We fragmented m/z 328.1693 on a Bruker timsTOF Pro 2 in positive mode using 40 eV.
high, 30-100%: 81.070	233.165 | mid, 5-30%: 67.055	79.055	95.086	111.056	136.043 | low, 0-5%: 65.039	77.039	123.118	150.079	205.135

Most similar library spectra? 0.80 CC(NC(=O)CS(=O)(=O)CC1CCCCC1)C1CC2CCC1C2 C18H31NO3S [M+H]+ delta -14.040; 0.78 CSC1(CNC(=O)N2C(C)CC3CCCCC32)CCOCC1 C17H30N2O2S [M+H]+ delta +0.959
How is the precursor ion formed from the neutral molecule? [M+H]+
What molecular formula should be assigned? C15H25N3O3S
Which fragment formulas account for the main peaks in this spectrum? 233.165 C14H21N2O+; 205.135 C12H17N2O+; 136.043 C4H10NO2S+; 111.056 C5H7N2O+; 95.086 C7H11+; 81.070 C6H9+; 79.055 C6H7+; 67.055 C5H7+
Functional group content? sulfonamide
Best-matching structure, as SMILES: CC(C)(NS(C)(=O)=O)c1noc(C(C2CCC2)C2CCC2)n1
